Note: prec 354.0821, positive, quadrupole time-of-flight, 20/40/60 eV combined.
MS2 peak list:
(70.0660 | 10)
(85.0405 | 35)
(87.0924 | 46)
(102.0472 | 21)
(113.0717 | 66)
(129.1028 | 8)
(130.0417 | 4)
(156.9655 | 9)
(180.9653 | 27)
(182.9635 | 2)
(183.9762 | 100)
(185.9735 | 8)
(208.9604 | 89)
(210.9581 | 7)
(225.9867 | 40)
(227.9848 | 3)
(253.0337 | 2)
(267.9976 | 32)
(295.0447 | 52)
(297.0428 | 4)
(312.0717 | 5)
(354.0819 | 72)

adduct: [M+H]+
neutral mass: 353.0739
formula: C15H20BrN3O2
precursor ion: C15H21BrN3O2+
fragments: 295.0447 C13H16BrN2O+; 267.9976 C11H11BrNO2+; 225.9867 C9H9BrNO+; 208.9604 C9H6BrO+; 183.9762 C7H7BrN+; 113.0717 C5H9N2O+; 87.0924 C4H11N2+; 85.0405 C3H5N2O+
diagnostic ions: 70.0660 = pyrrolinium (proline/pyrrolidine immonium)
smiles: CC(=O)NC(CC(=O)N1CCC(N)C1)c1ccc(Br)cc1
name: N-{3-[(3S)-3-aminopyrrolidin-1-yl]-1-(4-bromophenyl)-3-oxopropyl}acetamide
